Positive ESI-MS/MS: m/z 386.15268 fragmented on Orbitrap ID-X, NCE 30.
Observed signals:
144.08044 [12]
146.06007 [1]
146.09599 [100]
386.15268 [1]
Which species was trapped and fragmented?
[M+H]+
Monoisotopic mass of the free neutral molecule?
385.1460
Chemical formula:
C20H23N3O3S
Can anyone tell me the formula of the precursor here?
C20H24N3O3S+
Fragment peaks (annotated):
146.09599 C10H12N+; 144.08044 C10H10N+
Top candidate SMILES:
CN1Cc2ccccc2C(NC(=O)c2cc3c(c(S(N)(=O)=O)c2)CCC3)C1
Substance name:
N-(2-methyl-1,2,3,4-tetrahydroisoquinolin-4-yl)-7-sulfamoyl-2,3-dihydro-1H-indene-5-carboxamide
